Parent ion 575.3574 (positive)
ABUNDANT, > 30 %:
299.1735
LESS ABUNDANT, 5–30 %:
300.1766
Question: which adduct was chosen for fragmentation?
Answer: [2M+Na]+
Question: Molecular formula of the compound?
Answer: C16H24N2O2
Question: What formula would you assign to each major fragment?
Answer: 299.1735 C16H24N2NaO2+
Question: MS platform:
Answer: Bruker timsTOF Pro 2
Question: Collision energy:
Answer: 20 eV
Question: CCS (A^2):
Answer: 245.8
